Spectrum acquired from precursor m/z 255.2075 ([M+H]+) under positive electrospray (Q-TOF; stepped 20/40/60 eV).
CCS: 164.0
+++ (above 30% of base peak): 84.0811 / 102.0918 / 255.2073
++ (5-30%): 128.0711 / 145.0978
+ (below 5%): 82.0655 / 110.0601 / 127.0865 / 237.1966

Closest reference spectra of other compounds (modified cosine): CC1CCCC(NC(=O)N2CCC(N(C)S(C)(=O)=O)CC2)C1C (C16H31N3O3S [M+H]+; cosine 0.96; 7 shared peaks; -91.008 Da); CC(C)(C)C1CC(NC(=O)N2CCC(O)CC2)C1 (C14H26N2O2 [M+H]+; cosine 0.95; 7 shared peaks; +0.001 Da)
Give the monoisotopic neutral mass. 254.1994
Formula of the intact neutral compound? C14H26N2O2
PRECURSOR_FORMULA: C14H27N2O2+
What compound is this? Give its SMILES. CC1CCCC(NC(=O)N2CCCC(O)C2)CC1
Common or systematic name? 3-hydroxy-N-(4-methylcycloheptyl)piperidine-1-carboxamide
